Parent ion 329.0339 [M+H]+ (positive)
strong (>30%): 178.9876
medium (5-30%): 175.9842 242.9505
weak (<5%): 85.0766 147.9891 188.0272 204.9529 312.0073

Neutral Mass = 328.0260
Formula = C11H12ClF3N2O2S
Groups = primary amine; sulfonamide; benzene ring; pyrrolidine; trifluoromethyl; aryl chloride
Smiles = N1(S(=O)(=O)c2ccc(Cl)cc2C(F)(F)F)CCC(N)C1
Instrument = Bruker timsTOF Pro 2
Collision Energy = 40 eV
Ccs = 167.4
